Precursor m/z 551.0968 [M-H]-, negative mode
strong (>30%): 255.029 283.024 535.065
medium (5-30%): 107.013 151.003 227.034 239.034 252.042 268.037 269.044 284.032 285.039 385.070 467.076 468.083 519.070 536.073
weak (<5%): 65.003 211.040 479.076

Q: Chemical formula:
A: C31H20O10
Q: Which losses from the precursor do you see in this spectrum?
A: CH3 (a methyl radical) to 536.073
Q: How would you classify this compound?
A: Flavonoids / Biflavonoids and polyflavonoids
Q: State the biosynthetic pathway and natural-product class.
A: Shikimates and Phenylpropanoids; Flavonoids; Flavones
Q: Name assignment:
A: 4'-O-Methylochnaflavone
Q: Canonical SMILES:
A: COc1ccc(-c2cc(=O)c3c(O)cc(O)cc3o2)cc1Oc1ccc(-c2cc(=O)c3c(O)cc(O)cc3o2)cc1
Q: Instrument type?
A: Orbitrap ID-X
Q: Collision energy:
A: NCE 60%
